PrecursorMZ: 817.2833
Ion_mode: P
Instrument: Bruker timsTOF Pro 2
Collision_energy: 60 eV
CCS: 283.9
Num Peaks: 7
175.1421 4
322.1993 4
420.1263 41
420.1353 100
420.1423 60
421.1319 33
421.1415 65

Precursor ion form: [2M+Na]+
Which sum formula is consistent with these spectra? C21H23N3O3S
Formula, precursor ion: C42H46N6NaO6S2+
Which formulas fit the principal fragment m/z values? 420.1353 C21H23N3NaO3S+
Can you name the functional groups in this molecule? amide, tertiary amine, benzene ring, furan, thiazole
Please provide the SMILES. O=C(NCC1CN(Cc2ccccc2)CCCO1)c1csc(-c2ccoc2)n1
